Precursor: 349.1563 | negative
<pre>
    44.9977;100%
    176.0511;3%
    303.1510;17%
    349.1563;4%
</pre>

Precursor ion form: [M+HCOO]-
Formula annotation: C17H21FN2O2
Peak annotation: 303.1510 C17H20FN2O2-
Enter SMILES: O=C(NC1CC1c1cccc(F)c1)N1C2CCC1C(CO)C2
MS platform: Orbitrap ID-X
Energy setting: merged NCE 15/20/60
